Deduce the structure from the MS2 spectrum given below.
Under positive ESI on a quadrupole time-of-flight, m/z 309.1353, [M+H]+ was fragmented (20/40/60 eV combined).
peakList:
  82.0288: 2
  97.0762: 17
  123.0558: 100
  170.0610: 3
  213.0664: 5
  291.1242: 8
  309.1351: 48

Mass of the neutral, [M+H]+ basis: 309.1353 - 1.0073 = 308.1280 Da
My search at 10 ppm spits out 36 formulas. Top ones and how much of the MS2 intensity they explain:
C17H16N4O2 +2.3 ppm, 100%
C9H20N6O4S +4.4 ppm, 100%
C10H13FN10O +7.3 ppm, 100%
Result: C17H16N4O2 (+2.3 ppm, RDBE 12). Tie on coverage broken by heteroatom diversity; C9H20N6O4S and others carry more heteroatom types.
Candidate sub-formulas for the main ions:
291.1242 C17H15N4O+, loss of water (H2O)
213.0664 C12H9N2O2+, loss of C5H8N2
170.0610 C11H8NO+, loss of C6H9N3O
123.0558 C6H7N2O+, loss of C11H10N2O
97.0762 C5H9N2+, loss of C12H8N2O2
Likely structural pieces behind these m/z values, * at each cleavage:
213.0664 *C(=O)Nc1cccc(Oc2ccccn2)c1
170.0610 *c1cccc(Oc2ccccn2)c1
123.0558 *C(=O)c1cn(C)nc1C
97.0762 *c1cn(C)nc1C
Compound: Cc1nn(C)cc1C(=O)Nc1cccc(Oc2ccccn2)c1; Formula: C17H16N4O2
